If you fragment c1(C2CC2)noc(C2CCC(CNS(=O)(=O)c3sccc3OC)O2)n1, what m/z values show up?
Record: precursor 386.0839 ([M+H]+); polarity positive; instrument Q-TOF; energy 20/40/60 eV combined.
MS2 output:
{"productMz": [82.066,85.011,101.006,129.002,176.969,192.114,272.071,386.085], "h": [94,98,103,98,274,102,1000,132], "annotation": ["C5H8N+","C4H5S+","C4H5OS+","","C5H5O3S2+","C10H14N3O+","C10H14N3O4S+","C15H20N3O5S2+"]}
